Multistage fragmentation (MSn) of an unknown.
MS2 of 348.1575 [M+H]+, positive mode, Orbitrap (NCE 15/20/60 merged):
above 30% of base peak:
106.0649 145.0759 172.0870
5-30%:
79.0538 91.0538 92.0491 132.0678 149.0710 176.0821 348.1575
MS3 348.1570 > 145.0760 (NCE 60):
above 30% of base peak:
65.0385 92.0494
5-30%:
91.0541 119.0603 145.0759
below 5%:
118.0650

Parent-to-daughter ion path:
C18H18N7O+ -(C9H9N5O)-> C9H9N2+
1. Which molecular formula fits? C18H17N7O
2. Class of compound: Benzenoids > Benzene and substituted derivatives > Phenylacetamides
3. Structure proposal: O=C(NCCc1nc2ccccc2[nH]1)C(c1ccccc1)n1cnnn1
